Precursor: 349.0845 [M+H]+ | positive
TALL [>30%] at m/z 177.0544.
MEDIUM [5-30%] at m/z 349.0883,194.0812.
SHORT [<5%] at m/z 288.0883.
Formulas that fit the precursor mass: C10H17N6O4PS (+0.8 ppm), C17H17FN2OS2 (+1.7 ppm), C16H16N2O5S (-2.2 ppm), C18H17ClO5 (+2.2 ppm), C10H22Cl2N4O3S (-5.0 ppm); 113 CHNOPSFCl formulas within 10 ppm. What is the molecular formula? C16H16N2O5S. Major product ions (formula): 194.0812 C10H12NO3+; 177.0544 C10H9O3+. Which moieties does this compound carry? carboxylic acid, amide, benzene ring, thiazole. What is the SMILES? O=C(NCCc1nc(C(=O)O)cs1)c1ccc2c(c1)OCCCO2. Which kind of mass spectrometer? Bruker timsTOF Pro 2. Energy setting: 20 eV. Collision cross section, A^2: 252.2.
